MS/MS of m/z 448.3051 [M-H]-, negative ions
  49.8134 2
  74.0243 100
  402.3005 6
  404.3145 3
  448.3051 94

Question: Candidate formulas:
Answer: C24H42F3NO3 (+1.6 ppm), C26H43NO5 (-3.9 ppm), C22H39F4N5 (-4.0 ppm); 14 CHNOPSFCl formulas within 5 ppm
Question: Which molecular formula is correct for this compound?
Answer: C26H43NO5
Question: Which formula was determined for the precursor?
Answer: C26H42NO5-
Question: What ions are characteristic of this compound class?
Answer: 74.0243 = glycinate
Question: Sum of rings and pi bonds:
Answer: 6
Question: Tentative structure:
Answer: C1CC2(C)C(CCC3C2CC(O)C2(C)C(C(C)CCC(=O)NCC(=O)O)CCC32)CC1O
Question: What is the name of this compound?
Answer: Glycodeoxycholic acid
Question: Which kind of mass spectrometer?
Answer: Orbitrap ID-X
Question: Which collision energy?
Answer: merged NCE 20/45/60
